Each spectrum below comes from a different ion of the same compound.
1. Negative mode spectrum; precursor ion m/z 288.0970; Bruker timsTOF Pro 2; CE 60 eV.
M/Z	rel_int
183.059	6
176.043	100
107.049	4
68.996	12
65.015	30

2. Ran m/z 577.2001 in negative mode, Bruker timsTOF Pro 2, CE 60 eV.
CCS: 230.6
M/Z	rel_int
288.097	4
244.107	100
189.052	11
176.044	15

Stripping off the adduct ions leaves 289.1043 from 288.0970 as [M-H]-; 289.1037 from 577.2001 as [2M-H]-.
1. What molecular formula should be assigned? C12H14F3N3O2
2. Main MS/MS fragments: from the [2M-H]- precursor, 244.107 C11H13F3N3-, 176.044 C6H5F3N3-
3. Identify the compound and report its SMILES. Cc1nc(N2CCCC(C(=O)O)C2)cc(C(F)(F)F)n1
